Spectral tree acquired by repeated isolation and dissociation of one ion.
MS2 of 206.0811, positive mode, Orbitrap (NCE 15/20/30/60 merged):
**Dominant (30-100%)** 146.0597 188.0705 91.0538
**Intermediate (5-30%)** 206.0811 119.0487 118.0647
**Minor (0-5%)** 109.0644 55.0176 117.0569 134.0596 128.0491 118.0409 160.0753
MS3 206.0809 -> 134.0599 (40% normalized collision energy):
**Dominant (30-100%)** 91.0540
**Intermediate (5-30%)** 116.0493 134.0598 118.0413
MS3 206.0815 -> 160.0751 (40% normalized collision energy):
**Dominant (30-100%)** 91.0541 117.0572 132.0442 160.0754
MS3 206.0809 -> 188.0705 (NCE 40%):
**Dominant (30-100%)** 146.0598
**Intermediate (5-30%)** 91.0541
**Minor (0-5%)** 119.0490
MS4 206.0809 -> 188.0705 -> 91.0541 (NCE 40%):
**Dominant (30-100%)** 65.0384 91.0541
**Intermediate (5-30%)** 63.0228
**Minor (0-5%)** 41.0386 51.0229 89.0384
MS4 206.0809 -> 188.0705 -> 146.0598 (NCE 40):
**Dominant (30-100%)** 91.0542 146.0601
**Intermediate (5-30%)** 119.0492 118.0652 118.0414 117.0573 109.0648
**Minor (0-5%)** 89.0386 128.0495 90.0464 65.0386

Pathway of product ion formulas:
C11H12NO3+ -(C3H4O2)-> C8H8NO+
C11H12NO3+ -(CH2O2)-> C10H10NO+
C11H12NO3+ -(H2O)-> C11H10NO2+ -(C4H3NO2)-> C7H7+
C11H12NO3+ -(H2O)-> C11H10NO2+ -(C2H2O)-> C9H8NO+
1. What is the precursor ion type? [M+H]+
2. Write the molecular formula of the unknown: C11H11NO3
3. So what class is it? Organoheterocyclic compounds / Isoindoles and derivatives
4. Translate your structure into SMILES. O=C(O)CCN1Cc2ccccc2C1=O
